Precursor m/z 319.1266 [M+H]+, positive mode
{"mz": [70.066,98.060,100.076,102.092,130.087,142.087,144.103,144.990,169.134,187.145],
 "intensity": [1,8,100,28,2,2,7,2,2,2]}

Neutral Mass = 318.1184
Formula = C12H22N4O2S2
Diagnostic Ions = 100.076 = methylene-morpholinium
Name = 1-[methyl({[5-(methylsulfanyl)-1,3,4-thiadiazol-2-yl]methyl})amino]-3-(morpholin-4-yl)propan-2-ol
Smiles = CSc1nnc(CN(C)CC(O)CN2CCOCC2)s1
Instrument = Bruker timsTOF Pro 2
Collision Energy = 40 eV
Ccs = 167.9
